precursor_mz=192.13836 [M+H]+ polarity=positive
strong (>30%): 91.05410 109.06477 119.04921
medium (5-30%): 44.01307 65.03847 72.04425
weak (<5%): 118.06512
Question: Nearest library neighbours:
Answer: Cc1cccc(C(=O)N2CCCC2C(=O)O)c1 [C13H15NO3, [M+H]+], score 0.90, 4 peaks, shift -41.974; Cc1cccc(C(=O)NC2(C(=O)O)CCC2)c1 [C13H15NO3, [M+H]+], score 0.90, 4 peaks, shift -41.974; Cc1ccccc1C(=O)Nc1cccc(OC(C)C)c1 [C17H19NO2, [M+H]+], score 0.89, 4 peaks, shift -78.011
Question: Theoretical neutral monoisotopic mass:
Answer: 191.1310
Question: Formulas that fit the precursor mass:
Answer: C12H17NO (+0.4 ppm)
Question: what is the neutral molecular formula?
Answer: C12H17NO
Question: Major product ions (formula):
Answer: 119.04921 C8H7O+, 91.05410 C7H7+, 72.04425 C3H6NO+
Question: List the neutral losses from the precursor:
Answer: C4H11N (diethylamine) to 119.04921
Question: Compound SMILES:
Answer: CCN(CC)C(=O)c1cccc(C)c1
Question: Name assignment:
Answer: Diethyltoluamide
Question: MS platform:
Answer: Orbitrap ID-X
Question: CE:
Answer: NCE 60
